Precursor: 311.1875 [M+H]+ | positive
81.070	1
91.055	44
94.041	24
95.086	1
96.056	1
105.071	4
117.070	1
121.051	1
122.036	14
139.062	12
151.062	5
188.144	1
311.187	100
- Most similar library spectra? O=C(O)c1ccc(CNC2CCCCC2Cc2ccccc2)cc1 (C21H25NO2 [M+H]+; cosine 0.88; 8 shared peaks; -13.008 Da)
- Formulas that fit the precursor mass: C10H24ClFN8 (+1.9 ppm), C18H22N4O (+2.8 ppm), C13H22F4N4 (+7.0 ppm); 23 CHNOPSFCl formulas within 10 ppm
- Chemical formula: C18H22N4O
- Interpreted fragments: 151.062 C6H7N4O+, 139.062 C5H7N4O+, 122.036 C5H4N3O+, 105.071 C8H9+, 94.041 C4H4N3+, 91.055 C7H7+
- SMILES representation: C1CCCC1C(Cc1ccccc1)NC(=O)c1nccnc1N
- Annotated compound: 3-amino-N-(1-cyclopentyl-2-phenylethyl)pyrazine-2-carboxamide
- Which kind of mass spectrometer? Bruker timsTOF Pro 2
- CE: stepped 20/40/60 eV
- CCS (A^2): 180.1
